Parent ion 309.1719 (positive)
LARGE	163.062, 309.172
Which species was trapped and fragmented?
[M+H]+
Formulas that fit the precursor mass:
C18H20N4O (+3.0 ppm), C14H28O5S (-3.6 ppm), C8H18F2N10O (+4.3 ppm); 23 CHNOPSFCl formulas within 10 ppm
Give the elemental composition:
C18H20N4O
Note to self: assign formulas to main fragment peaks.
163.062 C7H7N4O+
SMILES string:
CCc1ccc(C(C)(C)NC(=O)c2ccc3nncn3c2)cc1
Which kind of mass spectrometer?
Bruker timsTOF Pro 2
CE:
20 eV
Collision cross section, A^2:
185.6
